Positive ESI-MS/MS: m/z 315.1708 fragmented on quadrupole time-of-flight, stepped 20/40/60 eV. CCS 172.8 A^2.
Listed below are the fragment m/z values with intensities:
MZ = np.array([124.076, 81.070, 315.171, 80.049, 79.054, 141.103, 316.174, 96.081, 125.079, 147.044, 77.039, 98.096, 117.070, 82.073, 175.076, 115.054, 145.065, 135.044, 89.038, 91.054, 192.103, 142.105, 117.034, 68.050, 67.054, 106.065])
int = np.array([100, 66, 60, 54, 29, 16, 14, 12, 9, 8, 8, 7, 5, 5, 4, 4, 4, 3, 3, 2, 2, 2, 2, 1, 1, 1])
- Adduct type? [M+H]+
- Determine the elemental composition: C18H22N2O3
- Top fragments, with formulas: 141.103 C7H13N2O+; 124.076 C7H10NO+; 81.070 C6H9+; 80.049 C5H6N+; 79.054 C6H7+
- Can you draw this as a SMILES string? O=C(NCC1(c2ccc3c(c2)OCO3)CC1)N1CC2CCC1C2
